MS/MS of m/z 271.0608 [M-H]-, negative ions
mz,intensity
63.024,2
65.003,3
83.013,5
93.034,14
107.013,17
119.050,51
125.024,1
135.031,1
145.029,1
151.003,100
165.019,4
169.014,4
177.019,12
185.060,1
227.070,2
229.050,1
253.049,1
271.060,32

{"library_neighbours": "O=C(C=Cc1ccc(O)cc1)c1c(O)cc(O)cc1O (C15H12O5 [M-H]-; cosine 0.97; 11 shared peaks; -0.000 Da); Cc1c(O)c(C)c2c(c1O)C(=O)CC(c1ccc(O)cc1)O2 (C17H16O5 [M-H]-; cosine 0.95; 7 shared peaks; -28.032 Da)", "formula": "C15H12O5", "class": "Flavonoids / Flavans", "smiles": "O=C1CC(c2ccc(O)cc2)Oc2cc(O)cc(O)c21", "name": "naringenin", "reported_from": "Solanum lycopersicum, Prunus persica, Prunus avium and others", "instrument": "Orbitrap ID-X", "collision_energy": "NCE 30"}
